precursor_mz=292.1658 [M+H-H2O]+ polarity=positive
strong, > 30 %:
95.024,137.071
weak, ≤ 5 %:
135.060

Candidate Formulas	C15H23N3O4 (+0.8 ppm), C14H28ClNO4 (-5.2 ppm), C15H23F4NO (-8.1 ppm); 20 CHNOPSFCl formulas within 10 ppm
Formula	C15H23N3O4
Fragments	137.071 C7H9N2O+; 95.024 C4H3N2O+
Rdbe	6
Name	2-[4-({[1-(propan-2-yl)-1H-pyrazol-3-yl]formamido}methyl)oxan-4-yl]acetic acid
Smiles	CC(C)n1ccc(C(=O)NCC2(CC(=O)O)CCOCC2)n1
Instrument	Bruker timsTOF Pro 2
Collision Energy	40 eV
Ccs	167.2
